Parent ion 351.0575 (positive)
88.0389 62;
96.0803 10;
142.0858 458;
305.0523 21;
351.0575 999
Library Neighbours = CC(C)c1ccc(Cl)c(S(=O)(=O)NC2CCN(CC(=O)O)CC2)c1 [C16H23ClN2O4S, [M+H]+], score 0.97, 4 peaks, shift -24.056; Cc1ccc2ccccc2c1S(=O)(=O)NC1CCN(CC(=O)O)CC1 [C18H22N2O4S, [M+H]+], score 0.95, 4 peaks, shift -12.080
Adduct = [M+H]+
Candidate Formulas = C12H16FN2O5PS (+0.2 ppm), C13H16ClFN2O4S (-0.3 ppm), C14H14N4O3S2 (-1.5 ppm), C14H11F5N2OS (-2.9 ppm), C22H7FN2O2 (+3.1 ppm); 70 CHNOPSFCl formulas within 5 ppm
Formula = C13H16ClFN2O4S
Smiles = N1(CC(=O)O)CCC(NS(=O)(=O)c2cc(F)cc(Cl)c2)CC1
Instrument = Orbitrap ID-X
Collision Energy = NCE 15
